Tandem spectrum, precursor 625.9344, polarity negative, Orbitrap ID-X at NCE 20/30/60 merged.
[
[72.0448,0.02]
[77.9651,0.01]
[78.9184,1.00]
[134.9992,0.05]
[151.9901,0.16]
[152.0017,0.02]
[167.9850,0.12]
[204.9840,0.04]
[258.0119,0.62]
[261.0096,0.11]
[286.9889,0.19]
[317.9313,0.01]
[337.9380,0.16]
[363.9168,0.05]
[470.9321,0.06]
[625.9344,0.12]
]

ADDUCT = [M-H]-
FORMULA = C24H17BrCl2FN3O5S
NAME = Elsulfavirine
SMILES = CCC(=O)NS(=O)(=O)c1ccc(NC(=O)Cc2ccc(Br)c(Oc3cc(Cl)cc(C#N)c3)c2F)c(Cl)c1
